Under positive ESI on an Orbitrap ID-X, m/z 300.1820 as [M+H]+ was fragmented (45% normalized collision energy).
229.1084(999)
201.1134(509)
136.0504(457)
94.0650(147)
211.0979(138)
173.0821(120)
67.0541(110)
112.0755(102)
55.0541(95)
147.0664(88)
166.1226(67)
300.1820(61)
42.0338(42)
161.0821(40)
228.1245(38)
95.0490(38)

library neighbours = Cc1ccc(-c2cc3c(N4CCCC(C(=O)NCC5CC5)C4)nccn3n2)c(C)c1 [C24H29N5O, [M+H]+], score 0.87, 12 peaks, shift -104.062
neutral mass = 299.1746
candidate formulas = C16H21N5O (+0.4 ppm), C8H23ClFN9 (-0.6 ppm), C8H25N7O3S (+2.6 ppm), C13H22FN5O2 (-3.4 ppm), C11H21F4N5 (+4.7 ppm); 8 CHNOPSFCl formulas within 5 ppm
formula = C16H21N5O
groups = amide; piperidine; pyrimidine
smiles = O=C(NCC1CC1)C1CCCN(c2ncnc3[nH]ccc23)C1
